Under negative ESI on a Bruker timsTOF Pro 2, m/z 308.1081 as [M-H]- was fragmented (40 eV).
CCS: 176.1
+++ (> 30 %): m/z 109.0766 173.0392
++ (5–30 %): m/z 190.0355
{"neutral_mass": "309.1147", "formula": "C14H19N3O3S", "rdbe": "7", "groups": "alcohol, aniline nitrogen, sulfonamide, benzene ring, imidazole", "smiles": "Cc1ccc(CO)cc1NS(=O)(=O)c1cn(C(C)C)cn1"}
